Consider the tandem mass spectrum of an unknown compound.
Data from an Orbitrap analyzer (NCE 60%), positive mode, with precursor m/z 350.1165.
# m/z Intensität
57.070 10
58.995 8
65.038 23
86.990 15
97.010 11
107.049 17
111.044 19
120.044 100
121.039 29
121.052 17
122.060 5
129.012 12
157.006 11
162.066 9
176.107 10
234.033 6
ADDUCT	[M+H]+
FORMULA	C16H19N3O4S
SMILES	CCCCOc1ccc(C=NNC2=NC(=O)C(CC(=O)O)S2)cc1
